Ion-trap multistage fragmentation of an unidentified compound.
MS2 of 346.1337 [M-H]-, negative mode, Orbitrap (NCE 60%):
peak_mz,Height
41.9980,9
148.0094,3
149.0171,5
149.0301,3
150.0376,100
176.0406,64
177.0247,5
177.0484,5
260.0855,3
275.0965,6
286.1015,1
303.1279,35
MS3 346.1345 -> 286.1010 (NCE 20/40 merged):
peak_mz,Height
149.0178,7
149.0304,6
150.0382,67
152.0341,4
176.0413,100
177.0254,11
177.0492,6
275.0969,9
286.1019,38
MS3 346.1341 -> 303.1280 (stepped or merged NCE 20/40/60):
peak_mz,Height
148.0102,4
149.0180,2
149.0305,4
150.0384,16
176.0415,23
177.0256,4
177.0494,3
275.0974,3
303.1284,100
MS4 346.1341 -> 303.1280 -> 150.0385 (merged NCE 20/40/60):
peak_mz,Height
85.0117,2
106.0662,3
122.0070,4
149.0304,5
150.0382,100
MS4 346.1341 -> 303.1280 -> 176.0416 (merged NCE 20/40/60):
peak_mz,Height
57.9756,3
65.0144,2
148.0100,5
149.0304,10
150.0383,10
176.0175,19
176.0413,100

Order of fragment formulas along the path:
C16H20N5O2S- -(CH4N2O)-> C15H16N3OS-
C16H20N5O2S- -(CHNO)-> C15H19N4OS- -(C7H11N3O)-> C8H8NS-
C16H20N5O2S- -(CHNO)-> C15H19N4OS- -(C6H11N2O)-> C9H8N2S-
- What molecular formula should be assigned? C16H21N5O2S
- Structure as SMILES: N#Cc1c(NC(=O)CN2CCC(NC(N)=O)C2)sc2c1CCCC2
